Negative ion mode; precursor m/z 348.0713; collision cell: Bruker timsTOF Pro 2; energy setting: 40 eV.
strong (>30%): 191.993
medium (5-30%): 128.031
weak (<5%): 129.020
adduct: [M-H]-
neutral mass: 349.0796
precursor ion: C14H16F2NO5S-
fragments: 191.993 C6H4F2NO2S-
formula: C14H17F2NO5S
rdbe: 6
groups: carboxylic acid; sulfonamide; benzene ring; aryl fluoride
smiles: O=C(O)C(CNS(=O)(=O)c1ccc(F)c(F)c1)C1CCOCC1
